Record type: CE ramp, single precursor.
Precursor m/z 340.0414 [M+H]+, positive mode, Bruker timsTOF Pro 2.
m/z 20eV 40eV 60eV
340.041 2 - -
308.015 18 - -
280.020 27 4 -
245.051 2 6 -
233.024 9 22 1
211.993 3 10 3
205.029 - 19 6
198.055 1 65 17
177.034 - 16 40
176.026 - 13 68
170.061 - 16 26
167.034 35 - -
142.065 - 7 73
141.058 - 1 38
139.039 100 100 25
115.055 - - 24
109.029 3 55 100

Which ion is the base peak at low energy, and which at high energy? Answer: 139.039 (C7H7O3+) and 109.029 (C6H5O2+), respectively.
Question: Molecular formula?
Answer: C15H14ClNO4S
Question: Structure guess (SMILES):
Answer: COC(=O)Cc1occc1C(=O)Nc1ccc(SC)c(Cl)c1
Question: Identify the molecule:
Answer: methyl 2-(3-{[3-chloro-4-(methylsulfanyl)phenyl]carbamoyl}furan-2-yl)acetate
